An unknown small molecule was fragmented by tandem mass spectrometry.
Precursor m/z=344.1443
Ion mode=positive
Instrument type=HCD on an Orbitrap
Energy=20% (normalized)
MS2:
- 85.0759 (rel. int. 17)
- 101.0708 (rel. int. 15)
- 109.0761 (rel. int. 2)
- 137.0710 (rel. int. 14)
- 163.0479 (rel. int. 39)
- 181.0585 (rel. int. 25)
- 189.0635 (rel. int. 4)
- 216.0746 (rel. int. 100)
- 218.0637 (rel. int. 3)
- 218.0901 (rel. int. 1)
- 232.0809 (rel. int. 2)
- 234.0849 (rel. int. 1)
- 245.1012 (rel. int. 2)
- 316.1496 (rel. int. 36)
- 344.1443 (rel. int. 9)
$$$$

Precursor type [M+H]+; M(neutral) = 344.1443 - 1.0073 = 343.1370 Da.
Mass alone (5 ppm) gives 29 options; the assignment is C13H16F3N7O, error +0.5 ppm, RDBE 8.
Top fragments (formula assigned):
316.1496 C12H17F3N7+, loss of carbon monoxide (CO)
218.0637 C7H7F3N5+, loss of C6H10N2O
163.0479 C6H6F3N2+, loss of C7H11N5O
101.0708 C4H9N2O+, loss of C9H8F3N5
85.0759 C4H9N2+, loss of C9H8F3N5O
Fragmentation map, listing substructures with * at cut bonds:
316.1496 *CN(CCN*)Cc1cn(Cc2cc(C(F)(F)F)n(C)n2)nn1
218.0637 *c1cn(Cc2cc(C(F)(F)F)n(*)n2)nn1
163.0479 *Cc1cc(C(F)(F)F)n(C)n1
101.0708 *N1CCNC(=O)C1
Structure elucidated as Cn1nc(Cn2cc(CN3CCNC(=O)C3)nn2)cc1C(F)(F)F; its formula is C13H16F3N7O.
